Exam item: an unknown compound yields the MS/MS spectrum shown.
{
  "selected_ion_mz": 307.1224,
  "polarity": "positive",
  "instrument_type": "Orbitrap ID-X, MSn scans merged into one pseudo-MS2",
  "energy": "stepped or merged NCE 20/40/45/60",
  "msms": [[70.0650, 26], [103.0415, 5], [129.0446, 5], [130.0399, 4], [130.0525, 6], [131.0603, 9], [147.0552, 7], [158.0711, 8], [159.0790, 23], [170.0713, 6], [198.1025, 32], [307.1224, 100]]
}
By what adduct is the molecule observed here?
[M+H]+
Elemental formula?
C14H18N4O2S
Annotation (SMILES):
CN(C1CCN(c2cnc3ccccc3n2)C1)S(C)(=O)=O
